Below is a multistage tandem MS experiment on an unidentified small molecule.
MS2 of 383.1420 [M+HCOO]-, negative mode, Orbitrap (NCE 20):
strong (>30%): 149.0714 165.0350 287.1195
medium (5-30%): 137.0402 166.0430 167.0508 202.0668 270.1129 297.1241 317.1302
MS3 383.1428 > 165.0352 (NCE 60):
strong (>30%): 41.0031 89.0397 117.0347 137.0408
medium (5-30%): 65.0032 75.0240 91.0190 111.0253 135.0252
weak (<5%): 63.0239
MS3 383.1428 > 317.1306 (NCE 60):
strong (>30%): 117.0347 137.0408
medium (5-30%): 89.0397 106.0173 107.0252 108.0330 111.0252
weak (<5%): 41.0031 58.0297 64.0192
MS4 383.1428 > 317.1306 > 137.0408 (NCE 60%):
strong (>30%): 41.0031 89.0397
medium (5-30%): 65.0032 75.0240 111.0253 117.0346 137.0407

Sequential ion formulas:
C18H21F2N2O5- -(CH3FO2)-> C17H18FN2O3- -(C9H12N2O2)-> C8H6FO-
{"formula": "C17H20F2N2O3", "smiles": "CC(C)N1C(=O)CCC1C(=O)NC1(c2c(F)cccc2F)COC1"}
